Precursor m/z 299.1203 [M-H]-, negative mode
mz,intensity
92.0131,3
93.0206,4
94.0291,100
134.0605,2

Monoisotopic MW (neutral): 300.1274
Q: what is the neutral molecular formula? C17H17FN2O2
How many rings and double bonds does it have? 10
Identify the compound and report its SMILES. O=C(c1cccnc1O)N(CCc1cccc(F)c1)C1CC1
MS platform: Bruker timsTOF Pro 2
Energy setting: 60 eV
Collision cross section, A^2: 260.5
